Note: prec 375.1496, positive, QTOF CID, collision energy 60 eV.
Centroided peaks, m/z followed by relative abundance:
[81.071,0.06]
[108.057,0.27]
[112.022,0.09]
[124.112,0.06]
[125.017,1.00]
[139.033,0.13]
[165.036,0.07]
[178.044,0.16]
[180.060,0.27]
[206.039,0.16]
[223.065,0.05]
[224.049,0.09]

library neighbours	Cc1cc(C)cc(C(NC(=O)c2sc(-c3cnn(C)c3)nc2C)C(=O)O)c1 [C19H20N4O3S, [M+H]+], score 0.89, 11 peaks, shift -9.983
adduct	[M+H]+
formula	C18H22N4O3S
fragments	206.039 C9H8N3OS+, 180.060 C8H10N3S+, 178.044 C8H8N3S+
rdbe	10
smiles	Cc1nc(-c2cnn(C)c2)sc1C(=O)N1C(C(=O)O)CC2CCCCC21
